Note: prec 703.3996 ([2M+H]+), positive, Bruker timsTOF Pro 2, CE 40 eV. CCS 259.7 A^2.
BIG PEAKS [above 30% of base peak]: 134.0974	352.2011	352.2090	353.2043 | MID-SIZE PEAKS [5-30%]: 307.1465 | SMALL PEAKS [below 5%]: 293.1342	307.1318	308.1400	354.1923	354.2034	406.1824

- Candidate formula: C21H25N3O2
- Main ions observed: 352.2011 C21H26N3O2+, 134.0974 C9H12N+
- What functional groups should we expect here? amide; lactam; tertiary amine; benzene ring
- Identity: N-(1-benzyl-2-oxopyrrolidin-3-yl)-2-(dimethylamino)-2-phenylacetamide
- Suggested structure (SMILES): CN(C)C(C(=O)NC1CCN(Cc2ccccc2)C1=O)c1ccccc1
